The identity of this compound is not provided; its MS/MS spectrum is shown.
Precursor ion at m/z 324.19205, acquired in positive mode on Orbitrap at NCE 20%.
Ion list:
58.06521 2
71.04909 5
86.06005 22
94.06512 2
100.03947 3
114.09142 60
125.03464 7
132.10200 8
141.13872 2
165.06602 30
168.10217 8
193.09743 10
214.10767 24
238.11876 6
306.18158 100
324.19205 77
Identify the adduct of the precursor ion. [M+H]+. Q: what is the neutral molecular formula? C16H25N3O4. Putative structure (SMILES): O=C(CCc1nc(C2CCCC2)no1)N1CCOCC1CCO.
